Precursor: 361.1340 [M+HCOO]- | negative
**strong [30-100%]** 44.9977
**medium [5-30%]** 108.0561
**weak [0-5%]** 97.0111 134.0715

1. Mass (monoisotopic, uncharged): 316.1358
2. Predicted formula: C16H20N4OS
3. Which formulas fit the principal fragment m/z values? 108.0561 C5H6N3-, 97.0111 C5H5S-
4. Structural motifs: amide, piperidine, thiophene, pyrimidine
5. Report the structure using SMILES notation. n1cnc(C)cc1NC1CCN(C(=O)c2cc(C)cs2)CC1
6. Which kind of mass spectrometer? Orbitrap ID-X
7. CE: NCE 60%
